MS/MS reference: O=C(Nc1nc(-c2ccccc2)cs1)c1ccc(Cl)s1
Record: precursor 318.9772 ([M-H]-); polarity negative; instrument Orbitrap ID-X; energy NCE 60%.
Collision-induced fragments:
* 80.9798 = 1.00 <C4HS->
* 116.9565 = 1.00 <C4H2ClS->
* 133.0110 = 0.30
* 184.9573 = 0.03
* 175.0327 = 0.03
